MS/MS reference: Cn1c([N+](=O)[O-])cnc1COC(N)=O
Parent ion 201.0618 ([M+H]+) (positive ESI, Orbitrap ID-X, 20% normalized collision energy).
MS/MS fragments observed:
high: 140.0451 [C5H6N3O2+]
mid: 55.0414
low: 110.0470 [C5H6N2O+]
